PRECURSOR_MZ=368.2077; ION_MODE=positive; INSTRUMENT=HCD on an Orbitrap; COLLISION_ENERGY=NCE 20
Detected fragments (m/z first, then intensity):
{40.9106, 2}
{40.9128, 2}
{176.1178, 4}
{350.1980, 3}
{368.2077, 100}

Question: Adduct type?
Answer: [M+H]+
Question: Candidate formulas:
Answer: C12H29N7O4S (+0.7 ppm), C20H25N5O2 (-1.1 ppm), C11H27FN9O2P (-1.4 ppm), C14H31Cl2N7 (-3.7 ppm), C13H30FN7S2 (+4.4 ppm); 18 CHNOPSFCl formulas within 5 ppm
Question: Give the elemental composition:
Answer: C20H25N5O2
Question: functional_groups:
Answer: amide, pyridine, piperidine
Question: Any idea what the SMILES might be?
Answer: n1cccc(NC(=O)c2ccnc(NC(=O)C(C)C)c2)c1N1CCCCC1
